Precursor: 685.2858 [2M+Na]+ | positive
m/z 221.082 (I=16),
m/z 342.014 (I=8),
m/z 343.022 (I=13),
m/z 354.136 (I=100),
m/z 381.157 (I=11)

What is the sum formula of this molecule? C16H21N5OS. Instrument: Bruker timsTOF Pro 2. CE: 40 eV. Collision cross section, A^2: 239.3.
